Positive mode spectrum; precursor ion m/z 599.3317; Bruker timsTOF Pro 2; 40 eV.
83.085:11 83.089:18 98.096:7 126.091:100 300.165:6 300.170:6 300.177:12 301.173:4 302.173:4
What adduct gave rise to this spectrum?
[2M+H]+
Exact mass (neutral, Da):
299.1634
Formula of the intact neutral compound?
C17H21N3O2
Formula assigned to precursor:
C34H43N6O4+
Structure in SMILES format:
CCc1ccc(-c2noc(C(=O)N3CCC(C)CC3)n2)cc1
Which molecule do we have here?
1-[3-(4-ethylphenyl)-1,2,4-oxadiazole-5-carbonyl]-4-methylpiperidine
